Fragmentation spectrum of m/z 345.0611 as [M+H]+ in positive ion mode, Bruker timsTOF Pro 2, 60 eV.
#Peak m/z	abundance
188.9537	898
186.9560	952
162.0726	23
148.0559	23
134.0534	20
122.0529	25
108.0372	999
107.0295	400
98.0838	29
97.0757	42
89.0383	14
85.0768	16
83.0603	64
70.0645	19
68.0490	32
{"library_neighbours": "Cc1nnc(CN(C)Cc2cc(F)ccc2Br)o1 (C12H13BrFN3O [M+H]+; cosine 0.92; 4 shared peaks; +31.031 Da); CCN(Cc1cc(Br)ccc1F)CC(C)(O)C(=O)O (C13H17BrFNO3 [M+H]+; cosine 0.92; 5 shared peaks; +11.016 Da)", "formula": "C14H18BrFN2O2", "fragments": "186.9560 C7H5BrF+, 108.0372 C7H5F+, 107.0295 C7H4F+", "smiles": "COCC(=O)N1CCN(Cc2cc(F)cc(Br)c2)CC1"}
